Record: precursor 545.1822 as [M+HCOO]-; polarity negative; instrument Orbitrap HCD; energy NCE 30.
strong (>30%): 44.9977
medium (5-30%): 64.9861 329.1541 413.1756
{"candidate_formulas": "C21H30F2N6O2S2 (0.0 ppm), C25H31F3O5S (-0.9 ppm), C15H33Cl2F3N8OS (+2.6 ppm); 188 CHNOPSFCl formulas within 5 ppm", "formula": "C25H31F3O5S", "class": "Lipids and lipid-like molecules > Steroids and steroid derivatives > Steroid esters", "groups": "ester, ketone, alcohol, thioether, steroid-type tetracycle", "smiles": "CCC(=O)OC1(C(=O)SCF)C(C)CC2C3CC(F)C4=CC(=O)C=CC4(C)C3(F)C(O)CC21C", "name": "Fluticasone propionate"}
